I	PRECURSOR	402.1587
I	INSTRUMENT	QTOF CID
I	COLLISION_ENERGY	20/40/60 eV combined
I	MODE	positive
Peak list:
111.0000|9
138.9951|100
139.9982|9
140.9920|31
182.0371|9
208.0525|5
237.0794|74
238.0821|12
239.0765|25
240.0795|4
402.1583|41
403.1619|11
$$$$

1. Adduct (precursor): [M+H]+
2. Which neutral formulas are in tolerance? C14H30Cl2N5O2P (0.0 ppm), C14H23F4N5O2S (+1.4 ppm), C21H24ClN3O3 (+2.0 ppm); 119 CHNOPSFCl formulas within 10 ppm
3. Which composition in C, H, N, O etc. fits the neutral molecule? C21H24ClN3O3
4. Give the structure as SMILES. COc1ccccc1NC(=O)CCN1CCN(C(=O)c2ccccc2Cl)CC1
